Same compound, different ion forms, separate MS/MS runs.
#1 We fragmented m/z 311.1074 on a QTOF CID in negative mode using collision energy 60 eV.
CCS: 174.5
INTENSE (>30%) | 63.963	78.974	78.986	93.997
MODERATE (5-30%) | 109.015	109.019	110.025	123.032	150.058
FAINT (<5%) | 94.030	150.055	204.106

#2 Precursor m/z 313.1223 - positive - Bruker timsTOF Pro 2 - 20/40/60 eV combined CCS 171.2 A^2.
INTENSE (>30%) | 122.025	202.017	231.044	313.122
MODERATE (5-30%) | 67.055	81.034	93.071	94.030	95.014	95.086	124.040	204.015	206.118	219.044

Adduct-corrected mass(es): 312.1147 from 311.1074 as [M-H]-, 312.1150 from 313.1223 as [M+H]+.
Question: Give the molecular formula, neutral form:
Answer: C14H20N2O4S
Question: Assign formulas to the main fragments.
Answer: from the [M-H]- precursor, 110.025 C5H4NO2-, 93.997 CH4NO2S-, 78.986 CH3O2S-, 78.974 HNO2S-, 63.963 O2S-
Question: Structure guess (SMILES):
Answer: CS(=O)(=O)NCc1ccc(C(=O)NCC2CC=CCC2)o1
